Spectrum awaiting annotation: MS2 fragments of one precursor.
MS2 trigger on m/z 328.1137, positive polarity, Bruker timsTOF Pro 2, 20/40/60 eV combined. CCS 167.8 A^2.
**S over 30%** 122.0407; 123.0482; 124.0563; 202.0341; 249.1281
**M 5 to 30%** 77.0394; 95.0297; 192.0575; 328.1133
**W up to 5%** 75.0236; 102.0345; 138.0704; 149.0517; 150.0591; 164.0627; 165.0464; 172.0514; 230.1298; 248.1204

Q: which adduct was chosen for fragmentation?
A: [M+H]+
Q: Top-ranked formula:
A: C14H18FN3O3S
Q: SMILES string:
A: CC(C)(C)c1nc(CN(c2ccccc2F)S(C)(=O)=O)no1
Q: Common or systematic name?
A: N-[(5-tert-butyl-1,2,4-oxadiazol-3-yl)methyl]-N-(2-fluorophenyl)methanesulfonamide
